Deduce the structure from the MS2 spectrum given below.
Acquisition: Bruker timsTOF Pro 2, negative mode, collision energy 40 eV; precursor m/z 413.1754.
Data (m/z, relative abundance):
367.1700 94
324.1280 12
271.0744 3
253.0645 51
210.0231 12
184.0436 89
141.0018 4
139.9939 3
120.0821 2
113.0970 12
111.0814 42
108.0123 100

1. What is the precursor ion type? [M+HCOO]-
2. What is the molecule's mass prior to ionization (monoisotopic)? 368.1770
3. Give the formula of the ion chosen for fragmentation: C19H29N2O6S-
4. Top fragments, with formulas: 367.1700 C18H27N2O4S-; 184.0436 C8H10NO2S-; 108.0123 C2H6NO2S-
5. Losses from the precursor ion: CH2O2 (formic acid from the adduct) to 367.1700
6. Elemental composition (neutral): C18H28N2O4S
7. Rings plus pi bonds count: 6
8. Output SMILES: CN(C)S(=O)(=O)c1cccc(C(=O)NCCOC2CCCCCC2)c1
